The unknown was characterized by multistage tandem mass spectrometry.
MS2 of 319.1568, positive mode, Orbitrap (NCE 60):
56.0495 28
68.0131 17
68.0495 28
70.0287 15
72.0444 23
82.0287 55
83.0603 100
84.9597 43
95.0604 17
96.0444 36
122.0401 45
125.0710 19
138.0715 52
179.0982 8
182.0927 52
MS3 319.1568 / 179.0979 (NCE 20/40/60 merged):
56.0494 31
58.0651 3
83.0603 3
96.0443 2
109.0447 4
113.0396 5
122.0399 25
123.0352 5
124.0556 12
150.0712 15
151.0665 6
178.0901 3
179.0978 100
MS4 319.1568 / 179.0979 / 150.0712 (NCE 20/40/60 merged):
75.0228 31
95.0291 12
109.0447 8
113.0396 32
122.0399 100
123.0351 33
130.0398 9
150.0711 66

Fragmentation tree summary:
C16H20FN4O2+, minus C6H8N2O2 gives C10H12FN2+, minus CH3N gives C9H9FN+
{"adduct": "[M+H]+", "formula": "C16H19FN4O2", "name": "6-[4-(2-fluorophenyl)piperazin-1-yl]-1,3-dimethyl-1,2,3,4-tetrahydropyrimidine-2,4-dione", "smiles": "Cn1c(N2CCN(c3ccccc3F)CC2)cc(=O)n(C)c1=O"}
